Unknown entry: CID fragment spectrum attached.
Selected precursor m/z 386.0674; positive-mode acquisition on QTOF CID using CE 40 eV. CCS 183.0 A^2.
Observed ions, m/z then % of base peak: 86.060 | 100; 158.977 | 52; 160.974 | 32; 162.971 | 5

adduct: [M+H]+
neutral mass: 385.0596
precursor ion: C16H18Cl2N3O4+
fragments: 158.977 C7H5Cl2+, 86.060 C4H8NO+
formula: C16H17Cl2N3O4
rdbe: 9
groups: amide; methoxy; benzene ring; morpholine; aryl chloride
smiles: COCc1nc(C2COCCN2C(=O)Cc2c(Cl)cccc2Cl)no1
